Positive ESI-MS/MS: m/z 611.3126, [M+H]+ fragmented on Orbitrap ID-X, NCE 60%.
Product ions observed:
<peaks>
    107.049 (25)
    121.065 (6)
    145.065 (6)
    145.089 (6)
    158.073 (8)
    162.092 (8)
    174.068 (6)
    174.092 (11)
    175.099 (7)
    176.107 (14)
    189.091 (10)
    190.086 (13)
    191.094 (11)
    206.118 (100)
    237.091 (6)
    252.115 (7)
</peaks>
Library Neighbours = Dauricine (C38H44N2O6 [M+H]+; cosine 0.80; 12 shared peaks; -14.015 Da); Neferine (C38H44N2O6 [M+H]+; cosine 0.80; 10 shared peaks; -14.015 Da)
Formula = C37H42N2O6
Diagnostic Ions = 107.049 = hydroxybenzyl
Class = Benzylisoquinolines
Groups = phenol; methoxy; tertiary amine; benzene ring
Smiles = COc1cc2c(cc1OC)C(Cc1ccc(O)c(Oc3cc4c(cc3OC)CCN(C)C4Cc3ccc(O)cc3)c1)N(C)CC2
Name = Liensinine
